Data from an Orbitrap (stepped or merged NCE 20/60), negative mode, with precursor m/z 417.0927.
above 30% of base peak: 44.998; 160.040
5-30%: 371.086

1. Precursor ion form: [M+HCOO]-
2. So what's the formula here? C19H17FN2O3S
3. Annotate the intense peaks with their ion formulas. 371.086 C19H16FN2O3S-, 160.040 C9H6NO2-
4. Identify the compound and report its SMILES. c1nc(SCC(=O)NCc2cccc(OC)c2)oc1-c1ccc(F)cc1
